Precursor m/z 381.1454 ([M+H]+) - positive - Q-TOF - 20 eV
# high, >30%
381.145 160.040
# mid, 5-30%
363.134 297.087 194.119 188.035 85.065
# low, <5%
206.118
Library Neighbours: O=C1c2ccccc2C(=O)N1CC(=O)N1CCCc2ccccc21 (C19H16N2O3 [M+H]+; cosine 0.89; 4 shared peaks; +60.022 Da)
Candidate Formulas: C21H20N2O5 (+2.4 ppm), C14H22F6N2OS (+6.4 ppm), C11H24N8O3S2 (-8.3 ppm), C12H27F2N2O5PS (+9.2 ppm); 124 CHNOPSFCl formulas within 10 ppm
Formula: C21H20N2O5
Smiles: O=C(CN1C(=O)c2ccccc2C1=O)Nc1cccc(OCC2CCCO2)c1
